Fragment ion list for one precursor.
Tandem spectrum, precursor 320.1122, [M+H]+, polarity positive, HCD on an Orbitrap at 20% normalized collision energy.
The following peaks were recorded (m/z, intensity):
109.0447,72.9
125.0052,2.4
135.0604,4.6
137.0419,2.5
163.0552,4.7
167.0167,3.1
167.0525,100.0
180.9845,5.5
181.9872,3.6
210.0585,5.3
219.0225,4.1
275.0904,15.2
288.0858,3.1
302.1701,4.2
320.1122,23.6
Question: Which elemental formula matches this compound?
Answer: C17H18FNO2S
Question: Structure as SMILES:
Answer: O=C(NCc1ccc(F)cc1)C1(c2cccs2)CCOCC1
